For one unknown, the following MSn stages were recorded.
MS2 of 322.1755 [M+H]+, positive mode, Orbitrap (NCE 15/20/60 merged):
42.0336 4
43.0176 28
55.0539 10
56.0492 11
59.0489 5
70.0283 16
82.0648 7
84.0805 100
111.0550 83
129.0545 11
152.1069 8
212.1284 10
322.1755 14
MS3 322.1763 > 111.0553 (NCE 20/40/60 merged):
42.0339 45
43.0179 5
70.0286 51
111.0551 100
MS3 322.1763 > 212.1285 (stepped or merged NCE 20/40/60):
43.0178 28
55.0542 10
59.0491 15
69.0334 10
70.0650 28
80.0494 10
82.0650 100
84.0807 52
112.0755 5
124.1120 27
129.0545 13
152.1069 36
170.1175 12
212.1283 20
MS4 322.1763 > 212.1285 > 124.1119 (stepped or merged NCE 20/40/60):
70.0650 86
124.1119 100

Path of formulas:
C16H24N3O4+ -(C11H17NO3)-> C5H7N2O+
C16H24N3O4+ -(C5H6N2O)-> C11H18NO3+ -(C3H4O3)-> C8H14N+
formula	C16H23N3O4
smiles	CC(=O)OC(C)(C)C(=O)N1CCC(Oc2ccnc(C)n2)CC1
